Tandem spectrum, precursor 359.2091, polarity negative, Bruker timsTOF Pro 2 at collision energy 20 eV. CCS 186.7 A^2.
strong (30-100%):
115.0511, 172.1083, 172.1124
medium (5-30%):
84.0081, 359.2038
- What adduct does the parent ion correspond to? [M-H]-
- Which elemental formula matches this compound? C19H28N4O3
- Peak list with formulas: 172.1124 C12H14N-; 172.1083 C7H14N3O2-; 115.0511 C4H7N2O2-
- Inferred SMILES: CNC(=O)NCC1CN(C(=O)NCC2(c3ccccc3)CCC2)CCO1
- Substance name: 2-{[(methylcarbamoyl)amino]methyl}-N-[(1-phenylcyclobutyl)methyl]morpholine-4-carboxamide
